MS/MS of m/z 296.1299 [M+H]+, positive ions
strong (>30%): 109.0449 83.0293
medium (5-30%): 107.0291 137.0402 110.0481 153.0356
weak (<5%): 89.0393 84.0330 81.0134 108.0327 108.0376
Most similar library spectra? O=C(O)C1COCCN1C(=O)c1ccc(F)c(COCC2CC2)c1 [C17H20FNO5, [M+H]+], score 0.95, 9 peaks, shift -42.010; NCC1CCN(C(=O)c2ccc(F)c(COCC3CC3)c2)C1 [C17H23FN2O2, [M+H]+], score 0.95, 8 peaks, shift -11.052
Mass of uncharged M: 295.1220
Formulas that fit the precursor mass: C12H19F2NO5 (-1.7 ppm), C15H18FNO4 (+2.2 ppm), C11H23ClN3O2P (+3.3 ppm), C8H15F2N7O3 (+7.4 ppm), C15H19ClFN3 (-8.6 ppm); 26 CHNOPSFCl formulas within 10 ppm
From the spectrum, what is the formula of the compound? C15H18FNO4
Formula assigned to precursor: C15H19FNO4+
What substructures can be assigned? carboxylic acid, amide, benzene ring, aryl fluoride
Name: 2-(1-{3-[(cyclopropylmethoxy)methyl]-4-fluorophenyl}-N-methylformamido)acetic acid
Identify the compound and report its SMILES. CN(CC(=O)O)C(=O)c1ccc(F)c(COCC2CC2)c1
Which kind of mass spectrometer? Bruker timsTOF Pro 2
CE: 60 eV
Collision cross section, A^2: 171.5
